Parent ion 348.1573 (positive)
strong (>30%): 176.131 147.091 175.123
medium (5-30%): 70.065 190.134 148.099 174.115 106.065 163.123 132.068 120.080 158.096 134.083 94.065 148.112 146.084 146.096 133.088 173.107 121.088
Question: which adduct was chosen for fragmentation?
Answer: [M+H]+
Question: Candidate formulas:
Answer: C20H20F3NO (+0.9 ppm), C15H18FN7O2 (-1.7 ppm), C14H22FN3O6 (+2.2 ppm), C17H22ClN5O (-3.6 ppm), C17H27ClFNOS (+4.1 ppm); 34 CHNOPSFCl formulas within 5 ppm
Question: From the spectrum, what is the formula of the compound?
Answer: C17H22ClN5O
Question: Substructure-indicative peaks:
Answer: 70.065 = pyrrolinium (proline/pyrrolidine immonium)
Question: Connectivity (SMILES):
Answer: O(CC)c1nc(NCc2cc(C)nc(N3CCCC3)c2)ncc1Cl
Question: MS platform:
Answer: Orbitrap ID-X
Question: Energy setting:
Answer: NCE 60%
